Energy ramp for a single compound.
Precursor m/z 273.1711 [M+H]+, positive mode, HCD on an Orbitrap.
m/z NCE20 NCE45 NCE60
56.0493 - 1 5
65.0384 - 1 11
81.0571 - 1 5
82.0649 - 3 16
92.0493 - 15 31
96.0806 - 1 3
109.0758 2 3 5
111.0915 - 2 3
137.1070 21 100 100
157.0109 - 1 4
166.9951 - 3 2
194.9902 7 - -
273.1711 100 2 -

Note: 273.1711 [C15H21N4O+] is the top peak at low CE, replaced by 137.1070 [C8H13N2+] once the energy is high.
- Exercise: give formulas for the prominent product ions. 137.1070 C8H13N2+, 92.0493 C6H6N+
- Suggest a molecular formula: C15H20N4O
- Assigned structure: Cc1nn(C)c(C)c1C(C)C(=O)NCc1cccnc1
